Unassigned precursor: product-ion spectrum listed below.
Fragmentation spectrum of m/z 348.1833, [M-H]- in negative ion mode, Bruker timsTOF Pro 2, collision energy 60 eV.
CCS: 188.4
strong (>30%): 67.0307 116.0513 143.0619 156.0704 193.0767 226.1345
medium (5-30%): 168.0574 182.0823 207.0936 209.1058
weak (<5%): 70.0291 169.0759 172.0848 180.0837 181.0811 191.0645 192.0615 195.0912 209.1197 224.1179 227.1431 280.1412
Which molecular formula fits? C20H23N5O
Functional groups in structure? amide, benzene ring, piperidine, imidazole, pyrazole
Proposed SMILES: O=C(CCn1cccn1)N1CCCCC1c1nc(-c2ccccc2)c[nH]1
